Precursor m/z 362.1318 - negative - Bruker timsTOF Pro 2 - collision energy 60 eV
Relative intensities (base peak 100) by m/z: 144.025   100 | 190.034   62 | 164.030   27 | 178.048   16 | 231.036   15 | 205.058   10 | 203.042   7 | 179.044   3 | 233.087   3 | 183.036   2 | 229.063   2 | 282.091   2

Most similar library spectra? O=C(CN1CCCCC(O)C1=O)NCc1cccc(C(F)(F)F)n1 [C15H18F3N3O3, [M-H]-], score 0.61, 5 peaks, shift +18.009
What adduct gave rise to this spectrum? [M+HCOO]-
Monoisotopic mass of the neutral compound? 317.1340
Determine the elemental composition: C17H17F2N3O
Major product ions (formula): 178.048 C10H6F2N-, 164.030 C9H4F2N-, 144.025 C9H3FN-
What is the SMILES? O=C(NC1CC1)C1CCCN1c1ccnc2c(F)cc(F)cc12
